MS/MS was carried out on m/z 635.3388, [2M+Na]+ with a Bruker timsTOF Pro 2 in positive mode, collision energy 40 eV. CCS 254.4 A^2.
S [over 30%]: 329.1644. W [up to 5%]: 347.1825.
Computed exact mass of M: 306.1744
Which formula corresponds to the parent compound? C17H23FN2O2
Composition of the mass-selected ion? C34H46F2N4NaO4+
RDBE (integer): 7
